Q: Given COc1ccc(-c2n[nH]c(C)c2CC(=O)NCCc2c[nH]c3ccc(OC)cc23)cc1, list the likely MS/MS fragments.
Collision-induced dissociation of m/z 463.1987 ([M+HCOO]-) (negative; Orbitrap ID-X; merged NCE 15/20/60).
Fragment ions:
- 417.1915 / 100
- 256.1074 / 2
- 230.0919 / 6
- 214.0971 / 11
- 200.0815 / 2
- 187.0863 / 9
- 186.0785 / 21
- 185.0706 / 5
- 174.0786 / 3
- 171.0552 / 5
- 157.0522 / 6
- 145.0522 / 12
- 144.0444 / 40
- 118.0291 / 3
- 44.9976 / 14
- 41.9980 / 14
